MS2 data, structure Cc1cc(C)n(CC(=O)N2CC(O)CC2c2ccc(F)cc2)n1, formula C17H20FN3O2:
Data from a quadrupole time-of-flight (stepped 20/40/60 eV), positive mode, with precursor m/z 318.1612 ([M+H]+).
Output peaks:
68.050 ... 43 (C4H6N+); 79.055 ... 51 (C6H7+); 82.065 ... 42 (C5H8N+); 97.076 ... 39 (C5H9N2+); 109.045 ... 77 (C7H6F+); 109.076 ... 999 (C6H9N2+); 147.060 ... 35 (C10H8F+); 159.061 ... 43; 178.098 ... 25 (C9H12N3O+); 196.109 ... 229 (C9H14N3O2+); 300.152 ... 590 (C17H19FN3O+); 318.162 ... 294 (C17H21FN3O2+)
CCS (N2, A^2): 172.1
